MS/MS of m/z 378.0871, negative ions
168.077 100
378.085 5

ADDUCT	[M-H]-
FORMULA	C17H18ClN3O5
GROUPS	amide; imide; urea; benzene ring; piperidine; aryl chloride
SMILES	O=C1NC(=O)C2(CCN(C(=O)Cc3cc(Cl)c4c(c3)OCCO4)CC2)N1
INSTRUMENT	Bruker timsTOF Pro 2
COLLISION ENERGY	40 eV
CCS	192.1
